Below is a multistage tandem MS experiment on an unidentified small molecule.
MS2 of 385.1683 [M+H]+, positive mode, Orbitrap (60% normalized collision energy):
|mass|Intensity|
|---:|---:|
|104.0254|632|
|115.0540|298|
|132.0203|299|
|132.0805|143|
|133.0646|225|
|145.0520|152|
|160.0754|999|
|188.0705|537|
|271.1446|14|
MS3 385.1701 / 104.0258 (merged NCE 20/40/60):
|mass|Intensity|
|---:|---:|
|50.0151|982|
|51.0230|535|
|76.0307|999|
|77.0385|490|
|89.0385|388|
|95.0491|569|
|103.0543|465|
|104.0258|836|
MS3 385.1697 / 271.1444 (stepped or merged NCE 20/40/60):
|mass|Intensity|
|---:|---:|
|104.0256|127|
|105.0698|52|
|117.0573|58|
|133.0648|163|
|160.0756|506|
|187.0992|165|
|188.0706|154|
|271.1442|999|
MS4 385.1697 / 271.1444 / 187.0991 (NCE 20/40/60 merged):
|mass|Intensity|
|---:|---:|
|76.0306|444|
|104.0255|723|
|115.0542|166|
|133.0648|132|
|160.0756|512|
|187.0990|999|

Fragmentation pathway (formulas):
C20H25N4O2S+, minus C13H21N4OS gives C7H4O+
C20H25N4O2S+, minus C4H6N2S gives C16H19N2O2+, minus C4H6NO gives C12H13NO+
Formula	C20H24N4O2S
Smiles	Cc1csc(N2CCN(C(=O)c3ccc(C(=O)NC4CC4)cc3)CC2C)n1
